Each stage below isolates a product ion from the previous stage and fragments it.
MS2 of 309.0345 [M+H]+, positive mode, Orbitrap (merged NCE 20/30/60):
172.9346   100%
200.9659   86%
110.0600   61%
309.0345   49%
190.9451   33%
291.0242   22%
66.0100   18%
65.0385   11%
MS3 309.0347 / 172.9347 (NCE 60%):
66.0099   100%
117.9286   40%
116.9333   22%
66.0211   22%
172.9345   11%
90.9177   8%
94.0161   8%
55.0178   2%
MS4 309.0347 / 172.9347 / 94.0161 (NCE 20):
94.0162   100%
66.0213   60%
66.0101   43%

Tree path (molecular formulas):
C12H14BrN4O+, minus C8H12N2 gives C4H2BrN2O+
Q: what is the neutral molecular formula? C12H13BrN4O. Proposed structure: c1(Br)cnn(CC)c1C(=O)NCc1ccccn1.
